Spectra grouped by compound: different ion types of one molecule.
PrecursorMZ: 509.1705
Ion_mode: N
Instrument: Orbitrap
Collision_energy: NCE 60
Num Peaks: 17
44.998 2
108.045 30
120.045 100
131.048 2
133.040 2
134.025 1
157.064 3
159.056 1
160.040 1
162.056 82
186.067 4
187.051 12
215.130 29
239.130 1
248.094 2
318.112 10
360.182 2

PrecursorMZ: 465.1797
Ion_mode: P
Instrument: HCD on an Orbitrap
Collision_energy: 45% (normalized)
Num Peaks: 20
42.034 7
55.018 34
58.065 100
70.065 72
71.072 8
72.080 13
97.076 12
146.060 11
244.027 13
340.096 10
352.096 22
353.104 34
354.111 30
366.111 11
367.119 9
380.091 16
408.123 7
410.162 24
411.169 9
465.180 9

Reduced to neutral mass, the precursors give 464.1723 from 509.1705 as [M+HCOO]-, 464.1724 from 465.1797 as [M+H]+.
Formula:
C24H25ClN6O2
What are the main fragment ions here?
from the [M+H]+ precursor, 354.111 C18H17ClN5O+; 353.104 C21H13N4O2+; 70.065 C4H8N+; 58.065 C3H8N+; 55.018 C3H3O+
Any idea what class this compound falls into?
Diazinanes / Piperazines
Identify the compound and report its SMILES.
C=CC(=O)Nc1cccc(Oc2nc(Nc3ccc(N4CCN(C)CC4)cc3)ncc2Cl)c1
